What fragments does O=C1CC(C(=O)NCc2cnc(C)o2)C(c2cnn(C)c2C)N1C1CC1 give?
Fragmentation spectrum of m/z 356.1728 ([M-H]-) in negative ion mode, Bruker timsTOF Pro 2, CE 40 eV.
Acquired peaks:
82.0294 29
96.0094 24
108.0452 20
109.0402 12
111.0565 100
135.0920 13
192.0526 23
193.0619 71
Collision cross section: 191.2
